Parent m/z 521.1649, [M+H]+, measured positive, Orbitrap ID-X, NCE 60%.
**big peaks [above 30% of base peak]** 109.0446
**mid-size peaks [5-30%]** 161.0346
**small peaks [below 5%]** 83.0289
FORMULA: C27H25FN4O4S
FRAGMENTS: 109.0446 C7H6F+
CLASS: Benzene and substituted derivatives / Benzoic acids and derivatives
SMILES: c1(OCC)ncc(Cc2cn(-c3ccc(C(=O)OCC)cc3)c(SCc3ccc(F)cc3)nc2=O)cn1
